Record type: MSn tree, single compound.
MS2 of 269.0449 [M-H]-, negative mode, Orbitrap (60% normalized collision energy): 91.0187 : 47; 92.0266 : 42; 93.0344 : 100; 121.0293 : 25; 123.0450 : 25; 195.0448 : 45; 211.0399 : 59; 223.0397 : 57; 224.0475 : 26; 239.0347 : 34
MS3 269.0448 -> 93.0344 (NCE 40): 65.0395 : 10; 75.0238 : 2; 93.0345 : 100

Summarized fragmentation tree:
C15H9O5- -(C9H4O4)-> C6H5O-
Question: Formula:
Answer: C15H10O5
Question: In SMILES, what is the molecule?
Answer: O=c1c(O)c(-c2ccc(O)cc2)oc2cc(O)ccc12
Question: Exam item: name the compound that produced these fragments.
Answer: 3,7,4'-Trihydroxyflavone
